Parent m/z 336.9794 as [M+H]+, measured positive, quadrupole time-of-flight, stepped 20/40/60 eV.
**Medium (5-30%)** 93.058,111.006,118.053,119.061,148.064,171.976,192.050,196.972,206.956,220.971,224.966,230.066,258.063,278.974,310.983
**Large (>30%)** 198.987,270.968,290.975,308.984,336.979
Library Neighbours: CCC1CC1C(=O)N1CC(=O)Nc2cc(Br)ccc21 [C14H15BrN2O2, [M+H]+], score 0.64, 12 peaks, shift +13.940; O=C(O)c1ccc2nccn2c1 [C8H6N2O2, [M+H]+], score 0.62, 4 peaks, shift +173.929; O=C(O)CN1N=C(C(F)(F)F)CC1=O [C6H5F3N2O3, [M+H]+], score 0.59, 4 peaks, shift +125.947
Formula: C11H8BrF3N2O2
Fragments: 308.984 C10H9BrF3N2O+; 290.975 C10H7BrF3N2+; 270.968 C10H6BrF2N2+; 206.956 C8H4BrN2+; 198.987 C7H8BrN2+
Neutral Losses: CO (carbon monoxide) to 308.984
Smiles: C1C(=O)Nc2ccc(Br)cc2N1C(=O)CC(F)(F)F
